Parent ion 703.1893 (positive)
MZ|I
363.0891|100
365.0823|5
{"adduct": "[2M+Na]+", "neutral_mass": "340.0994", "formula": "C17H16N4O2S", "instrument": "Bruker timsTOF Pro 2", "collision_energy": "20 eV", "ccs": "264.9"}
